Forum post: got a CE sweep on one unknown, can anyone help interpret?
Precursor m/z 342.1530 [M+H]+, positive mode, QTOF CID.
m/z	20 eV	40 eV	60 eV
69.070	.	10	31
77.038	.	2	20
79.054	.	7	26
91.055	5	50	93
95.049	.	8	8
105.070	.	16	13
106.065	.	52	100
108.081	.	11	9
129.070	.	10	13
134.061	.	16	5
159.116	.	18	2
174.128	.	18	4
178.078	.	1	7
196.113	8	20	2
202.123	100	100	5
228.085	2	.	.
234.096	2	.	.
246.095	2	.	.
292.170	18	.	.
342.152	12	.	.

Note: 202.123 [C13H16NO+] is the top peak at low CE, replaced by 106.065 [C7H8N+] once the energy is high.
fragments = 202.123 C13H16NO+; 174.128 C12H16N+; 134.061 C8H8NO+; 108.081 C7H10N+; 106.065 C7H8N+; 91.055 C7H7+; 79.054 C6H7+; 77.038 C6H5+
formula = C20H23NO2S
smiles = O=C(Nc1cccc(CS(=O)Cc2ccccc2)c1)C1CCCC1
